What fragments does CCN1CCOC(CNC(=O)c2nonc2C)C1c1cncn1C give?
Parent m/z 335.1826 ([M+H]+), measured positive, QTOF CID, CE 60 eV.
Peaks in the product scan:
strong (>30%): 83.060 98.060 126.092
medium (5-30%): 95.060 96.068 109.076 123.055 180.077
weak (<5%): 113.083 152.082 207.088
Ion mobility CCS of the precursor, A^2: 175.6
